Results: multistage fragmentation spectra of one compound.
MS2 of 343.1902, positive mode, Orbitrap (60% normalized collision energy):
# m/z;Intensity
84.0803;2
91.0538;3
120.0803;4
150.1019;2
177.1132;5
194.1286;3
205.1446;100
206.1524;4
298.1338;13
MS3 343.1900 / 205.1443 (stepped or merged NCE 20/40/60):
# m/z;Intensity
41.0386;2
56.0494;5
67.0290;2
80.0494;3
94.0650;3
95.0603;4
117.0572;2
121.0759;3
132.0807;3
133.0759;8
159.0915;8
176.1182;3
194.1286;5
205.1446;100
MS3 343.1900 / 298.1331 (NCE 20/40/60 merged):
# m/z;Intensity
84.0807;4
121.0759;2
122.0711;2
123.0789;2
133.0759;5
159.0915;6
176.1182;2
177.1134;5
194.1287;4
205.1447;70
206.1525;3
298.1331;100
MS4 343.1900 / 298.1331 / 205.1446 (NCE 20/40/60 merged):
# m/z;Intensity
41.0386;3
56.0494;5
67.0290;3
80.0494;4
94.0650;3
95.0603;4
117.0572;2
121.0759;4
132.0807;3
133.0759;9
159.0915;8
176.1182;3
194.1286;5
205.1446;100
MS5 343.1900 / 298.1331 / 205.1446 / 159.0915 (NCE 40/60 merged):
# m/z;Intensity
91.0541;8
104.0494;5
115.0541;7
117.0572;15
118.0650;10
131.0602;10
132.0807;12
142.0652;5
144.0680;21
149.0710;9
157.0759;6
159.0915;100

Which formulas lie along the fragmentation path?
C14H27N6O2S+, minus C3H10N2O2S gives C11H17N4+
C14H27N6O2S+, minus C2H7N gives C12H20N5O2S+, minus CH3NO2S gives C11H17N4+, minus CH6N2 gives C10H11N2+
Question: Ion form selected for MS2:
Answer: [M+H]+
Question: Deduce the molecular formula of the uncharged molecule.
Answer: C14H26N6O2S
Question: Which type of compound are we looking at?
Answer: Organonitrogen compounds / Amines
Question: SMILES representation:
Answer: Cc1cc(N2CCCCC2)nc(NCCNS(=O)(=O)N(C)C)n1
